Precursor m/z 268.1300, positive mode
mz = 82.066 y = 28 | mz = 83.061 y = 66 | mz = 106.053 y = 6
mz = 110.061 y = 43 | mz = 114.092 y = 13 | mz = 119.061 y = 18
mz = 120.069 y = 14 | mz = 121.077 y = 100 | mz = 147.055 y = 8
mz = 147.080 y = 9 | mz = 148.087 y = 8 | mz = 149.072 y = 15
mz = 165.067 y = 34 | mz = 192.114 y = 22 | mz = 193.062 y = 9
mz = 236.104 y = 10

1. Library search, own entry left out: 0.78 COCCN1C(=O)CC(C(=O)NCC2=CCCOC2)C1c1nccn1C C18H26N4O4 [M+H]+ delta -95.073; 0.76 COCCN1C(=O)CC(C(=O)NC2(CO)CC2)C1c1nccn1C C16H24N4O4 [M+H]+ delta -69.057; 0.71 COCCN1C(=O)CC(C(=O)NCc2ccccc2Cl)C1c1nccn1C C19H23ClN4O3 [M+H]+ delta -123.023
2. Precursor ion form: [M+H]+
3. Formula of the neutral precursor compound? C12H17N3O4
4. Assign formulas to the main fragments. 192.114 C10H14N3O+, 165.067 C8H9N2O2+, 149.072 C8H9N2O+, 121.077 C7H9N2+, 119.061 C7H7N2+, 110.061 C6H8NO+, 83.061 C4H7N2+, 82.066 C5H8N+
5. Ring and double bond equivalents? 6
6. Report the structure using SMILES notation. COCCN1C(=O)CC(C(=O)O)C1c1nccn1C
7. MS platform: Bruker timsTOF Pro 2
8. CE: 40 eV
9. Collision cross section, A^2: 155.5
